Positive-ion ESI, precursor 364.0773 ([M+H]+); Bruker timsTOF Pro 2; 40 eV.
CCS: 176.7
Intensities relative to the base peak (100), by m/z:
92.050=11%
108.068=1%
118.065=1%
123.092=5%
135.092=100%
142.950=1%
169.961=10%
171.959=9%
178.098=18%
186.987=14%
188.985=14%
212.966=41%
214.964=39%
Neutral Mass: 363.0695
Precursor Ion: C15H19BrN5O+
Fragments: 212.966 C7H6BrN2O+, 186.987 C6H8BrN2+, 178.098 C9H12N3O+, 135.092 C8H11N2+, 92.050 C6H6N+
Formula: C15H18BrN5O
Rdbe: 9
Groups: urea; pyridine; aryl bromide
Smiles: Cc1nc(NC(=O)NCc2cccnc2N(C)C)ccc1Br
